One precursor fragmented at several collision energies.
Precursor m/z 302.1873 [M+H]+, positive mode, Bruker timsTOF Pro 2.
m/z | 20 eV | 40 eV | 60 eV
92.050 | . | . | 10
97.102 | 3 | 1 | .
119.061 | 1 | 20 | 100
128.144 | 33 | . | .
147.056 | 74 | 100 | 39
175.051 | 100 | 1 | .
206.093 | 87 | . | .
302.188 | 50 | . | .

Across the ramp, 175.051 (C9H7N2O2+) is the base peak at the low end and 119.061 (C7H7N2+) at the high end.
FRAGMENTS	206.093 C10H12N3O2+; 175.051 C9H7N2O2+; 147.056 C8H7N2O+; 128.144 C8H18N+; 119.061 C7H7N2+
FORMULA	C17H23N3O2
NAME	N-methyl-N-(4-methylcyclohexyl)-2-(2-oxo-2,3-dihydro-1H-1,3-benzodiazol-1-yl)acetamide
SMILES	CC1CCC(N(C)C(=O)Cn2c(=O)[nH]c3ccccc32)CC1
